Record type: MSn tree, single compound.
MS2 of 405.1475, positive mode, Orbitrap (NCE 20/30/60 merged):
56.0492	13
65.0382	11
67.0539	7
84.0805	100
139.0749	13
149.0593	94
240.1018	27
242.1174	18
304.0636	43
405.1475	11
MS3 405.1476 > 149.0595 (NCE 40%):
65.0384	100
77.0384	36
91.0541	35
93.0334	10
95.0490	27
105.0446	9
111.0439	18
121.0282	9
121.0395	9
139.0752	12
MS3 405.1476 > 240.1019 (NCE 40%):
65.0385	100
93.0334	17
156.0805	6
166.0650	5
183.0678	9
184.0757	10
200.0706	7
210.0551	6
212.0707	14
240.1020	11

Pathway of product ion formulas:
C20H25N2O5S+ -(C11H16N2O3S)-> C9H9O2+
C20H25N2O5S+ -(C5H11NO3S)-> C15H14NO2+
State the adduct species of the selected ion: [M+H]+. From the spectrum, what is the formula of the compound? C20H24N2O5S. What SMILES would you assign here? CCOc1cccc(C(=O)Nc2ccc(S(=O)(=O)NCC3CCCO3)cc2)c1.
